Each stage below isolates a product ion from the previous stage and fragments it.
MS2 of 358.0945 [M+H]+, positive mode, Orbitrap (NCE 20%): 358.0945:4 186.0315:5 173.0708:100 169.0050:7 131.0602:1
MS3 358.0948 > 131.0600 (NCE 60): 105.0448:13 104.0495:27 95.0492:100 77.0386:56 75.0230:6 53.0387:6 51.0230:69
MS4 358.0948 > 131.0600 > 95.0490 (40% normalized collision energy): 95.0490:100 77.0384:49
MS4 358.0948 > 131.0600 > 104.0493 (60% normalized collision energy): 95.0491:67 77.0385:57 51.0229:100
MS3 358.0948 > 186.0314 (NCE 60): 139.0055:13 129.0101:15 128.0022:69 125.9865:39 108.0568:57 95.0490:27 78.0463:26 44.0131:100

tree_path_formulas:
C18H17ClN3O3+ -(C10H10ClNO3)-> C8H7N2+ -(CHN)-> C7H6N+
C18H17ClN3O3+ -(C10H8N2O)-> C8H9ClNO2+
Formula:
C18H16ClN3O3
Enter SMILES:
COc1cc(Cl)cc(C(=O)NCCc2nnc(-c3ccccc3)o2)c1
